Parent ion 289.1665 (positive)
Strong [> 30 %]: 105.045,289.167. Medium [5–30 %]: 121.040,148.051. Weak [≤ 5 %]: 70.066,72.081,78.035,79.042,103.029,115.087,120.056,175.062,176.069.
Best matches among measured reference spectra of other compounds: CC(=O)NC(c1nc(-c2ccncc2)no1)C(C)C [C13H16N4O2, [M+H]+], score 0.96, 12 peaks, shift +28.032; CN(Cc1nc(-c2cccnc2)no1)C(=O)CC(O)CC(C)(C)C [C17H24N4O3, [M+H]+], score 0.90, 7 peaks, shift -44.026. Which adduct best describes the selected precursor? [M+H]+. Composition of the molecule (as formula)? C15H20N4O2. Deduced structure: CC(C)C(=O)NC(c1nc(-c2ccncc2)no1)C(C)C. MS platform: Bruker timsTOF Pro 2. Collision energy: stepped 20/40/60 eV.
